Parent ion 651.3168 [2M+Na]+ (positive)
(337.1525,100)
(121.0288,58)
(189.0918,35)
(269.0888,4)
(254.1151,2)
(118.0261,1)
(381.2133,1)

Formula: C18H22N2O3
Precursor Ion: C36H44N4NaO6+
Groups: amide, benzene ring
Smiles: C1CCC(Oc2ccc(C(=O)N(C)Cc3cc(C)on3)cc2)C1
Instrument: Bruker timsTOF Pro 2
Collision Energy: 60 eV
Ccs: 270.3
